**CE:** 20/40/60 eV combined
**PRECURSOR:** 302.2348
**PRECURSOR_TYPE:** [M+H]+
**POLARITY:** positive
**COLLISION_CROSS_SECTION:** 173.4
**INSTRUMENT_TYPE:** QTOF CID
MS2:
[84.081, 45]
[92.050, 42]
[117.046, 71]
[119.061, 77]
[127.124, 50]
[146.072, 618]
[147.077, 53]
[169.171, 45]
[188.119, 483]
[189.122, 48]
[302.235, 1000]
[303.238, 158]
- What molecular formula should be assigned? C17H27N5
- Structural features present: tertiary amine; aniline nitrogen; nitrile; pyridine; piperazine
- SMILES: CCN1CCN(CC(C)CNc2nc(C)ccc2C#N)CC1
